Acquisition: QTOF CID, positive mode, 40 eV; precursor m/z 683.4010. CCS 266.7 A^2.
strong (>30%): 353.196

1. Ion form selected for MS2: [2M+Na]+
2. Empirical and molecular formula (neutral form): C18H26N4O2
